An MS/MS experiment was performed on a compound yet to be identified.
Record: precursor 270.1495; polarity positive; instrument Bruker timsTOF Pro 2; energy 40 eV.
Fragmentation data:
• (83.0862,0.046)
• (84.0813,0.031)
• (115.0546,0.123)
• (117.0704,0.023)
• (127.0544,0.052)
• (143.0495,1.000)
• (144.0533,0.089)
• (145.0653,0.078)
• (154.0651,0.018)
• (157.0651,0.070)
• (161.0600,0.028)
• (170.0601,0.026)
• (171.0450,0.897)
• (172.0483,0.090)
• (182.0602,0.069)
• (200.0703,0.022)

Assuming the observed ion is [M+H]+, M is 270.1495 - 1.0073 = 269.1422 Da.
Only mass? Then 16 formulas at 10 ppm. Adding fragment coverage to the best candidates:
C9H21ClFN5O +1.3 ppm, 83%
C8H21FN5O2P +2.0 ppm, 92%
C17H19NO2 +2.4 ppm, 93%
C7H17F2N7O2 +3.9 ppm, 93%
Fragment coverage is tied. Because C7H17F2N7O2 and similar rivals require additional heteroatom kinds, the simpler C17H19NO2 is chosen (+2.4 ppm; RDBE 9).
Given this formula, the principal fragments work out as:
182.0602 C12H8NO+, loss of C5H12O
171.0450 C11H7O2+, loss of C6H13N
157.0651 C11H9O+, loss of C6H11NO
145.0653 C10H9O+, loss of C7H11NO
143.0495 C10H7O+, loss of C7H13NO
127.0544 C10H7+, loss of C7H13NO2
115.0546 C9H7+, loss of C8H13NO2
Pieces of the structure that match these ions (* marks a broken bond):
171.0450 *C(=O)c1cccc2cc(O)ccc12
157.0651 *C(=O)c1cccc2cc(*)ccc12
145.0653 *c1cccc2cc(O)ccc12
143.0495 *c1cccc2cc(O)ccc12
The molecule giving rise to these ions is c12ccc(O)cc1cccc2C(=O)N1CCC(C)C1C (C17H19NO2).
